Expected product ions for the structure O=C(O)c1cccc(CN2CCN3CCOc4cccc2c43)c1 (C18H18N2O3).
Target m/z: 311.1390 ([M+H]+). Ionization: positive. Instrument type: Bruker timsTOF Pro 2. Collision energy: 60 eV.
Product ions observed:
strong (>30%): 161.072 175.088 176.095
medium (5-30%): 118.060 119.063 120.045 145.077 146.066 174.080
weak (<5%): 106.066 120.070 133.077 134.061
